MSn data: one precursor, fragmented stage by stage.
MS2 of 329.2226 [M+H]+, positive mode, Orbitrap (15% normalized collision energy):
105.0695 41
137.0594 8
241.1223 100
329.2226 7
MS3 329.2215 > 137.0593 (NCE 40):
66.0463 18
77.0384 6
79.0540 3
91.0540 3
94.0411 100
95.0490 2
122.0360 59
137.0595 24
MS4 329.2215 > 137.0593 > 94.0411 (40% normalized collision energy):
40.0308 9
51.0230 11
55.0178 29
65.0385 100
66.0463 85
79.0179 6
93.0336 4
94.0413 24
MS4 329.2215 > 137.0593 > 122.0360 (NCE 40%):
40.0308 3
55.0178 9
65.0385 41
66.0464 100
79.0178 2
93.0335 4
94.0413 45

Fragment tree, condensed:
C20H29N2O2+ -(C12H20N2)-> C8H9O2+ -(C2H3O)-> C6H6O+
C20H29N2O2+ -(C12H20N2)-> C8H9O2+ -(CH3)-> C7H6O2+
Formula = C20H28N2O2
Name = N-[2-(dimethylamino)ethyl]-N-[3-methoxy-4-(2-phenylethoxy)benzyl]amine
Smiles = COc1cc(CNCCN(C)C)ccc1OCCc1ccccc1
